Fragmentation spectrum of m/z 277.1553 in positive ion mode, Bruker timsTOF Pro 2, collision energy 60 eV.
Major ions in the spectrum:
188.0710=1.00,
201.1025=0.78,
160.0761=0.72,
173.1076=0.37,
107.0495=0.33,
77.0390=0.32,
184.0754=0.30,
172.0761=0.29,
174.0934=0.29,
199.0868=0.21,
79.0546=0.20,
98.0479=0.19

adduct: [M+H]+
formula: C15H20N2O3
smiles: Cc1ccc(O)c(NC(=O)C2(C3(O)CNC3)CCC2)c1
name: N-(2-hydroxy-5-methylphenyl)-1-(3-hydroxyazetidin-3-yl)cyclobutane-1-carboxamide
